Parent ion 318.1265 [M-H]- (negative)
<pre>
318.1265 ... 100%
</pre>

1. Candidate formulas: C18H22ClNO2 (-0.4 ppm), C14H23FNO4P (-3.4 ppm), C13H22ClF4NO (+3.7 ppm); 21 CHNOPSFCl formulas within 5 ppm
2. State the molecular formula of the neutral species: C18H22ClNO2
3. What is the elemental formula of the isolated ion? C18H21ClNO2-
4. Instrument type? Orbitrap ID-X
5. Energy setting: NCE 20%
